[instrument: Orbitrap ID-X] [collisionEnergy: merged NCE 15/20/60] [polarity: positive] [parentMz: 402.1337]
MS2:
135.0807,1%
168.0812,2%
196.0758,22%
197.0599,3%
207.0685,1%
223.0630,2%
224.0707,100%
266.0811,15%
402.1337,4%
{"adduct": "[M+H]+", "formula": "C24H19NO5", "class": "Phenol esters", "smiles": "C(C)(=O)Oc1ccc(C2(c3ccc(OC(C)=O)cc3)C(=O)Nc3ccccc32)cc1", "name": "Oxyphenisatin acetate"}
